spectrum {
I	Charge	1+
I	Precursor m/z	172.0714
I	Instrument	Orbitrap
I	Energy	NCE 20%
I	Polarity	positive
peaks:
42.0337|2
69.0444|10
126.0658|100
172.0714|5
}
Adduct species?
[M+H]+
Molecular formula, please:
C6H9N3O3
Assign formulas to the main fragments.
126.0658 C5H8N3O+
Proposed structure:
Cc1nn(CC(=O)O)c(=O)n1C
